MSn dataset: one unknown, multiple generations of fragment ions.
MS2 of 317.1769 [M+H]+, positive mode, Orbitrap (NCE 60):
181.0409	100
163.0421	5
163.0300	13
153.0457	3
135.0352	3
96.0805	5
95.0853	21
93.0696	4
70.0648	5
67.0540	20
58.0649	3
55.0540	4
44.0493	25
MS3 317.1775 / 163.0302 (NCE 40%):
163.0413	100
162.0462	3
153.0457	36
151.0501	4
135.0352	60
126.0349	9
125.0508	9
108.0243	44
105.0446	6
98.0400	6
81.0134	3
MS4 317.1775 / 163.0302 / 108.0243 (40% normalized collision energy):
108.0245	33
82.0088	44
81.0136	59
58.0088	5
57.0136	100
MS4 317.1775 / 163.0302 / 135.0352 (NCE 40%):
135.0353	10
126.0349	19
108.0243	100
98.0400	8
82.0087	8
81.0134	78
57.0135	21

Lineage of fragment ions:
C17H22FN4O+, minus C9H18N2 gives C8H4FN2O+, minus C2HNO gives C6H3FN+
C17H22FN4O+, minus C9H18N2 gives C8H4FN2O+, minus CO gives C7H4FN2+
MolecularFormula: C17H21FN4O. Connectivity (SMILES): c12nc[nH]c1cc(F)cc2C(=O)N1CCCC12CCN(C)CC2.
